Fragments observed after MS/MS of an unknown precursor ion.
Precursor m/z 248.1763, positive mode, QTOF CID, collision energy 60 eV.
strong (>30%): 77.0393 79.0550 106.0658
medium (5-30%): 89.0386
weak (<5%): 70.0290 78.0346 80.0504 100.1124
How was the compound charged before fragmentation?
[M+H]+
Formula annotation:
C14H21N3O
Structure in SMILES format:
Cc1cccc(CNC(=O)N2C(C)CCC2C)n1
